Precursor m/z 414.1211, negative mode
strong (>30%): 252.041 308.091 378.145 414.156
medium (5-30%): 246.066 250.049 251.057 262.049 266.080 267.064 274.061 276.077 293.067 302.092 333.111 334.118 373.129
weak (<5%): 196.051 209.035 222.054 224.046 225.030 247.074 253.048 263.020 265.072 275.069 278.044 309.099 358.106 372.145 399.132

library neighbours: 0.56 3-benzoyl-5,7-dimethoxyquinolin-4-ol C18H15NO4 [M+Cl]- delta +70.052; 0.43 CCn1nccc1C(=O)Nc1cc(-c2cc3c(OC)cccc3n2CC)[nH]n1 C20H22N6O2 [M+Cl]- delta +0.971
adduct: [M+Cl]-
formula: C21H21N3O4
fragments: 378.145 C21H20N3O4-, 276.077 C16H10N3O2-
neutral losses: ClH (hydrogen chloride) to 378.145
class: Organoheterocyclic compounds > Diazanaphthalenes > Benzodiazines
smiles: C#Cc1cccc(Nc2ncnc3cc(OCCOC)c(OCCO)cc23)c1
instrument: Orbitrap ID-X, MSn scans merged into one pseudo-MS2
collision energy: merged NCE 20/30/40/60
